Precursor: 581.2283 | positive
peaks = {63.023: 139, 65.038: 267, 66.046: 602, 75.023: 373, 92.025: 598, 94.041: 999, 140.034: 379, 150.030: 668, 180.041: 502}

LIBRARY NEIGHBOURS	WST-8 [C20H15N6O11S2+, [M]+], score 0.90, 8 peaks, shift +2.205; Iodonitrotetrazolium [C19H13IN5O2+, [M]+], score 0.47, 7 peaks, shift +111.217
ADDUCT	[M+Na]+
NEUTRAL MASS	558.2391
FORMULA	C30H31FN6O4
FRAGMENTS	75.023 C6H3+
SMILES	COc1c(C)cc(NC(=O)c2nn(Cc3ccc(F)cc3)c3c2CN(C(=O)c2ccc[nH]2)CC3(C)C(N)=O)cc1C
INSTRUMENT	Orbitrap ID-X
COLLISION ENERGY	merged NCE 20/45/60
